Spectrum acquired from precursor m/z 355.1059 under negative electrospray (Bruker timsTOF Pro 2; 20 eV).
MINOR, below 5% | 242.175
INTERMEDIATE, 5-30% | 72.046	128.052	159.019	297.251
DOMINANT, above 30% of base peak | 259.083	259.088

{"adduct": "[M-H]-", "formula": "C12H19F3N4O3S", "fragments": "259.088 C9H15N4O3S-, 128.052 C6H7FNO-, 72.046 C3H6NO-", "smiles": "FC(F)(F)CCN(C)C(=O)CCNS(=O)(=O)c1cn(C)c(C)n1"}
